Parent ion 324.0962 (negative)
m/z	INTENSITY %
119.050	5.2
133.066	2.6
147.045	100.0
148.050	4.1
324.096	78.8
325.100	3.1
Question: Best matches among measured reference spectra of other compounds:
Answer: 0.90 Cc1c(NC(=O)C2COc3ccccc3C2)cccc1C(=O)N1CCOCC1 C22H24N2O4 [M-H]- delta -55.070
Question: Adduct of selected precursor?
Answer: [M-H]-
Question: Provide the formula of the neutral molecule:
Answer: C15H14F3N3O2
Question: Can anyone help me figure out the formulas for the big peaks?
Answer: 147.045 C9H7O2-, 119.050 C8H7O-
Question: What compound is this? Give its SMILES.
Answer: O=C(Nc1cnn(CC(F)(F)F)c1)C1COc2ccccc2C1
Question: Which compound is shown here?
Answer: N-[1-(2,2,2-trifluoroethyl)-1H-pyrazol-4-yl]-3,4-dihydro-2H-1-benzopyran-3-carboxamide
Question: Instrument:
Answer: Bruker timsTOF Pro 2
Question: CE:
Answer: 20 eV
Question: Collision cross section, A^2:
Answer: 186.4
